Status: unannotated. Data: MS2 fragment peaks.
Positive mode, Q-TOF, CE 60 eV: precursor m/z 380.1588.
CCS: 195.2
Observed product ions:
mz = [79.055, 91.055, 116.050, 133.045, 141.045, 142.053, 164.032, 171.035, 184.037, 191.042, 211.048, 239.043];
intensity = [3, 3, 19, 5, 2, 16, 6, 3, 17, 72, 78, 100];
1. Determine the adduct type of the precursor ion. [M+H]+
2. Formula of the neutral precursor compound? C19H20F3N3O2
3. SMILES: O=C(c1ccc(-n2ccc(C(F)(F)F)n2)cc1)N1CC2CCC(O)CC2C1
